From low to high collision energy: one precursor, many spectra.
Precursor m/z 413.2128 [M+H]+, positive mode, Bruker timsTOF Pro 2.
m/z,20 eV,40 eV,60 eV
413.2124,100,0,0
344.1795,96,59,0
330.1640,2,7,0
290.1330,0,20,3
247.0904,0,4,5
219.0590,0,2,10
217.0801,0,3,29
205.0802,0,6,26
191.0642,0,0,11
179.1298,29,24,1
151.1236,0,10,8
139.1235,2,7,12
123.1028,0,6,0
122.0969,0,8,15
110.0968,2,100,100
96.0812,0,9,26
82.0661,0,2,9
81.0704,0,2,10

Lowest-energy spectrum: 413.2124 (C21H29N6OS+) on top. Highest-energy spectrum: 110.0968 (C7H12N+) on top.
Give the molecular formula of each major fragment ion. 344.1795 C19H26N3OS+; 290.1330 C15H20N3OS+; 219.0590 C11H11N2OS+; 217.0801 C12H13N2S+; 205.0802 C11H13N2S+; 191.0642 C10H11N2S+; 179.1298 C9H15N4+; 139.1235 C8H15N2+. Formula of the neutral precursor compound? C21H28N6OS. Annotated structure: N#Cc1c(NC(=O)CCN2CCCCC2Cn2ccnn2)sc2c1CCCCC2.
